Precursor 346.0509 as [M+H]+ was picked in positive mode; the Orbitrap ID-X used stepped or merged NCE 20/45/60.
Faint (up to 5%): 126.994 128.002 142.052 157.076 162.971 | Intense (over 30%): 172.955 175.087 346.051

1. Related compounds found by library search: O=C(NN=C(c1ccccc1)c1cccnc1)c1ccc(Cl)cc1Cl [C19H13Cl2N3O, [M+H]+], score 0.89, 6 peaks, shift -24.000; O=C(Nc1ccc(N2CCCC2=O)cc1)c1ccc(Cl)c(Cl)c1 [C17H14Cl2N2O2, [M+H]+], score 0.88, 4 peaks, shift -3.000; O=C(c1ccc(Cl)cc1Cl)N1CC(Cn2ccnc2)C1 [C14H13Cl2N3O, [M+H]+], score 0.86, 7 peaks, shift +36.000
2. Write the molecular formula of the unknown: C17H13Cl2N3O
3. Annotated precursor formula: C17H14Cl2N3O+
4. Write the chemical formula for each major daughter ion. 172.955 C7H3Cl2O+
5. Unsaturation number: 12
6. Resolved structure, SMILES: c1cc(NC(=O)c2ccc(Cl)cc2Cl)nc2nc(C)cc(C)c12
7. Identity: 2,4-dichloro-N-(5,7-dimethyl-1,8-naphthyridin-2-yl)benzamide
